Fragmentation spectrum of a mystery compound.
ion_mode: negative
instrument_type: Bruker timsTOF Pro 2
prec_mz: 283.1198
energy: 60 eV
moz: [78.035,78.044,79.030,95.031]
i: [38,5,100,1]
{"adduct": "[M-H]-", "formula": "C15H16N4O2", "smiles": "O=C(NC1CCCOC1c1ccncc1)c1ccnnc1", "name": "N-[(2R,3S)-2-(pyridin-4-yl)oxan-3-yl]pyridazine-4-carboxamide"}
